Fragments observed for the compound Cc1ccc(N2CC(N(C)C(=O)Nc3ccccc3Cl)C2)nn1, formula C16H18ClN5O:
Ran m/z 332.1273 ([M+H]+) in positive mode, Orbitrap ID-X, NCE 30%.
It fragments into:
70.0649 [4] "C4H8N+"
133.0756 [8] "C8H9N2+"
136.0869 [10] "C7H10N3+"
148.0867 [100] "C8H10N3+"
166.0416 [8]
179.1291 [88] "C9H15N4+"
223.0634 [6] "C11H12ClN2O+"
332.1261 [23] "C16H19ClN5O+"
